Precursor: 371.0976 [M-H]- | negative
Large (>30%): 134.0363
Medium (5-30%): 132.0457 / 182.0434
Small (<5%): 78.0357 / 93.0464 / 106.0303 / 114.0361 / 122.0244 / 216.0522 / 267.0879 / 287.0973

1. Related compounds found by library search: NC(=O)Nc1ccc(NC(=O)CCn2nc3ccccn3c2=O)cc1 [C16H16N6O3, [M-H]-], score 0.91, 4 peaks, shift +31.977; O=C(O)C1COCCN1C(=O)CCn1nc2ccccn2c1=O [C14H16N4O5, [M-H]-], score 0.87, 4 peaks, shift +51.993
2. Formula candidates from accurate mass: C15H15F3N4O4 (+0.9 ppm), C21H21FOS2 (+8.3 ppm), C11H19F3N6OS2 (+9.4 ppm); 130 CHNOPSFCl formulas within 10 ppm
3. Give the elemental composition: C15H15F3N4O4
4. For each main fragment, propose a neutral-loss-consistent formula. 182.0434 C6H7F3NO2-; 134.0363 C6H4N3O-
5. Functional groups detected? carboxylic acid; amide; pyridine; pyrrolidine; trifluoromethyl
6. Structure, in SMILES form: O=C(O)C1CN(C(=O)CCn2nc3ccccn3c2=O)CC1C(F)(F)F
7. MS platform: Bruker timsTOF Pro 2
8. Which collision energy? 40 eV
9. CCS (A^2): 174.5
